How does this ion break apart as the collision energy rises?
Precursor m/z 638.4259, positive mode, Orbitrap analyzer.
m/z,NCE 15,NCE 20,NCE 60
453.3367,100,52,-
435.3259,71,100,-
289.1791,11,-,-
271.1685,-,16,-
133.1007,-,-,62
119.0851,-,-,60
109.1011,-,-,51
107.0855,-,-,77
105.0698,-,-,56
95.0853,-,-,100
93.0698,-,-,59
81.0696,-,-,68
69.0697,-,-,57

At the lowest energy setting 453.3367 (C30H45O3+) is the base peak; at the highest, 95.0853 (C7H11+) is.
ADDUCT	[M+NH4]+
FORMULA	C35H56O9
CLASS	Lipids and lipid-like molecules > Steroids and steroid derivatives > Steroidal glycosides
NAME	(24E)-12,15-Dihydroxy-3-(pentopyranosyloxy)-9,19-cyclolanost-24-en-26-oic acid
SMILES	CC(=CCCC(C)C1CC(O)C2(C)C3CCC4C(C)(C)C(OC5OCC(O)C(O)C5O)CCC45CC35CC(O)C12C)C(=O)O
